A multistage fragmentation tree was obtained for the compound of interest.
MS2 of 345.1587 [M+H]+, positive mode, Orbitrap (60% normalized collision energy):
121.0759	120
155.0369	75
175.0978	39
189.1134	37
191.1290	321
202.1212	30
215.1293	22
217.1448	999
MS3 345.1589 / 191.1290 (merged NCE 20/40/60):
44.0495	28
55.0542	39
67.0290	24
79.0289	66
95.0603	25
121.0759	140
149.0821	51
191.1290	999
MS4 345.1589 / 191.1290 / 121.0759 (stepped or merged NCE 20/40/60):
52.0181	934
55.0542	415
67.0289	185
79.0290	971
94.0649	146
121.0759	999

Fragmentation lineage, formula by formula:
C17H22ClN6+, minus C7H7ClN2 gives C10H15N4+, minus C3H6N2 gives C7H9N2+
Formula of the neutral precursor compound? C17H21ClN6
Identify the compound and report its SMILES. Clc1cnccc1N1CCN(c2cc(N3CCCC3)ncn2)CC1
Molecule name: 4-[4-(3-CHLOROPYRIDIN-4-YL)PIPERAZIN-1-YL]-6-(PYRROLIDIN-1-YL)PYRIMIDINE
